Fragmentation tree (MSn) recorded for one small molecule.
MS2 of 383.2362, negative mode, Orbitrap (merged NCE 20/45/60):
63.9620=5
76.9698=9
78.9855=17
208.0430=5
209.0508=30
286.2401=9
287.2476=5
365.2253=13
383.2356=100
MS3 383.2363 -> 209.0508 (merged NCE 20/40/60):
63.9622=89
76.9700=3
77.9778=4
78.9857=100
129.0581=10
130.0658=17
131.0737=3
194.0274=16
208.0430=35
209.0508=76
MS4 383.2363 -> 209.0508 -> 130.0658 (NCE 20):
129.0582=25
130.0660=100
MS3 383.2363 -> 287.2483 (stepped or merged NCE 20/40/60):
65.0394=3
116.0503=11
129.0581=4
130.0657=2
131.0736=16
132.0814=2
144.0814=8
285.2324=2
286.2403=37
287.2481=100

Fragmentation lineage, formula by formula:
C20H35N2O3S- -(C10H24NO)-> C10H11NO2S- -(CH3O2S)-> C9H8N-
C20H35N2O3S- -(CH4O3S)-> C19H31N2-
1. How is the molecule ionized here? [M-H]-
2. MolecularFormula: C20H36N2O3S
3. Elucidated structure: CCCCCCCN(CC)CCCC(O)c1ccc(NS(C)(=O)=O)cc1
4. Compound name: Ibutilide
